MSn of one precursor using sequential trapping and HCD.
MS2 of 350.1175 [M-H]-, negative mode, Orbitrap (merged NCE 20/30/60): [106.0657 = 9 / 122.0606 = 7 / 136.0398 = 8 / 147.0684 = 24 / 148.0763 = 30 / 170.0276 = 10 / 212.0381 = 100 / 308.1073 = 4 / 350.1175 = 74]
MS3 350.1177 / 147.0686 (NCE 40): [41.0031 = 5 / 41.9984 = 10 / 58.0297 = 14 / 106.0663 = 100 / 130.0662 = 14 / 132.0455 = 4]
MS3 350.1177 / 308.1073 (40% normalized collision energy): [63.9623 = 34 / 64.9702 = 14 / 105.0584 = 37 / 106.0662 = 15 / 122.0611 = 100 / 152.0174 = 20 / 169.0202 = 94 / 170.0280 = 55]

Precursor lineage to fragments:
C16H20N3O4S-, minus C7H11N2O3S gives C9H9NO-
C16H20N3O4S-, minus C2H2O gives C14H18N3O3S-
Identify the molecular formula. C16H21N3O4S. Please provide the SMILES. CC(=O)Nc1cc(S(=O)(=O)N2CCN(C3CC3)C(=O)C2)ccc1C.
